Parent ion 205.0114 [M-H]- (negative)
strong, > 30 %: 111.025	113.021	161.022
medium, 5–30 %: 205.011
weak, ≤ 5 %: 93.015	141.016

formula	C8H5F3O3
smiles	OC(=O)c1cc(F)cc(OC(F)F)c1
name	3-(difluoromethoxy)-5-fluorobenzoic acid
instrument	Orbitrap ID-X
collision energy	NCE 20
